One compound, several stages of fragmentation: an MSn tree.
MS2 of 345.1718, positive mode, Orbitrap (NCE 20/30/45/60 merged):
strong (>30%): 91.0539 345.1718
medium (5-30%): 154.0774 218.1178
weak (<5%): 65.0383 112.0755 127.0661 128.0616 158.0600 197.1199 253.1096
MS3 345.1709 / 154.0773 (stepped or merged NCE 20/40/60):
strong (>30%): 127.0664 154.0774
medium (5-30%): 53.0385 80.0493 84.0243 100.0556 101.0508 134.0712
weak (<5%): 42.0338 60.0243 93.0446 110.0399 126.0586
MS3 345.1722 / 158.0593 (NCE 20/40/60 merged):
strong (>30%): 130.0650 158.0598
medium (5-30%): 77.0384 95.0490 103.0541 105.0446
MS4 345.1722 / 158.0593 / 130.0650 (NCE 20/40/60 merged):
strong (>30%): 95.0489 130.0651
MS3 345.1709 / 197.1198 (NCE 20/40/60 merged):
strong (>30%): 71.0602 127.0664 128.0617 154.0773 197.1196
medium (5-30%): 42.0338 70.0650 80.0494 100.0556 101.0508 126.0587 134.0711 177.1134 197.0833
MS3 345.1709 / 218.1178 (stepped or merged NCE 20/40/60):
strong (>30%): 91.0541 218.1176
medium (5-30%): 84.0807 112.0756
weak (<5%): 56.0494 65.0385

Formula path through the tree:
C18H22FN4O2+, minus C11H13NO2 gives C7H9FN3+
C18H22FN4O2+, minus C8H14FN3O gives C10H8NO+, minus CO gives C9H8N+
C18H22FN4O2+, minus C9H8O2 gives C9H14FN4+
C18H22FN4O2+, minus C5H6FN3 gives C13H16NO2+
Precursor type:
[M+H]+
Formula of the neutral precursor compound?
C18H21FN4O2
Structure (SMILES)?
Cc1ncnc(N2CCN(C(=O)COCc3ccccc3)CC2)c1F
